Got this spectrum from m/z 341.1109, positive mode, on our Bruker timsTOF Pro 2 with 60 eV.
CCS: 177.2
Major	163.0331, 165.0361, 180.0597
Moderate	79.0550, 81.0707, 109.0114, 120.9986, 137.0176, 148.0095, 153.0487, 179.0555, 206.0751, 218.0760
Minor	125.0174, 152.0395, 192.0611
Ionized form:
[M+H]+
Formula:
C14H20N4O2S2
Functional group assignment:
aniline nitrogen; sulfonamide; thiophene; pyrimidine
Structural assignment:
CCc1cc2c(NC3CCC(CS(N)(=O)=O)C3)ncnc2s1
